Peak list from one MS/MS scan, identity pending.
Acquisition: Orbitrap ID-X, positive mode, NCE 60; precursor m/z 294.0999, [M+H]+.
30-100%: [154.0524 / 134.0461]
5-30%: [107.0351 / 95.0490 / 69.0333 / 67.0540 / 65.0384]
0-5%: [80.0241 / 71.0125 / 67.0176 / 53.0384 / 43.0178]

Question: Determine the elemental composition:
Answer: C12H12FN5O3
Question: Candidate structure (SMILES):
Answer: C#CC1(CO)OC(n2cnc3c(N)nc(F)nc32)CC1O
Question: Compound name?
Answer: Islatravir
